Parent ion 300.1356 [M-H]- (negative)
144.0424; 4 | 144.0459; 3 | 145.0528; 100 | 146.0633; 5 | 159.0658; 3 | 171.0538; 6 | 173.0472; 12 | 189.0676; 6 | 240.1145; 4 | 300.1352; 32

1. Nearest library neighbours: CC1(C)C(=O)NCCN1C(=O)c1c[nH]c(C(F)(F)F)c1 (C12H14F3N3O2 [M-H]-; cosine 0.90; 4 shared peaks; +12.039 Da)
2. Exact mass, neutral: 301.1426
3. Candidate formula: C16H19N3O3
4. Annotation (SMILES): CC1(C)C(=O)NCCN1C(=O)c1ccc2c(c1)CCC(=O)N2
5. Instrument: Bruker timsTOF Pro 2
6. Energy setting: 40 eV
7. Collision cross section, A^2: 178.4
